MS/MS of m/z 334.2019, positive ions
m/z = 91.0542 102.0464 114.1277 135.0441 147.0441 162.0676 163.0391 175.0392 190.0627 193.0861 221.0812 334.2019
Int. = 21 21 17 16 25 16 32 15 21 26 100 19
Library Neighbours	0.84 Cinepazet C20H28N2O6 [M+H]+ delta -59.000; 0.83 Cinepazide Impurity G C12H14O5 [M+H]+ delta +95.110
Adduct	[M+H]+
Formula	C19H27NO4
Diagnostic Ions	163.0391 = caffeoyl acylium; 147.0441 = coumaroyl acylium; 91.0542 = benzyl/tropylium
Class	Phenylpropanoids and polyketides > Cinnamic acids and derivatives
Smiles	C(=Cc1cc(OC)c(OC)c(OC)c1)C(=O)N1CCCCCCC1
Name	Cinoctramide
Instrument	Orbitrap ID-X, MSn scans merged into one pseudo-MS2
Collision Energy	merged NCE 20/30/40/60
